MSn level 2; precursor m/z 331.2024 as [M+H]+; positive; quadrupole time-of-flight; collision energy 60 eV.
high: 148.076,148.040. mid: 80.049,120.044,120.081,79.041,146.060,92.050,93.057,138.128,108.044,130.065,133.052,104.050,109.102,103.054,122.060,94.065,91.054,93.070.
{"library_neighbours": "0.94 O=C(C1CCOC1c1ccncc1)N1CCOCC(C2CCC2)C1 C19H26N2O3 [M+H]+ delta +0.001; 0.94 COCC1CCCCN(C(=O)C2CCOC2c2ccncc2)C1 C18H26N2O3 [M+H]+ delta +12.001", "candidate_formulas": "C11H28ClFN6O2 (+1.5 ppm), C10H28FN6O3P (+2.0 ppm), C19H26N2O3 (+2.4 ppm); 26 CHNOPSFCl formulas within 10 ppm", "formula": "C19H26N2O3", "rdbe": "8", "name": "rac-2-[(2R,3R)-2-(pyridin-4-yl)oxolane-3-carbonyl]-decahydroisoquinolin-4a-ol", "smiles": "O=C(C1CCOC1c1ccncc1)N1CCC2(O)CCCCC2C1"}
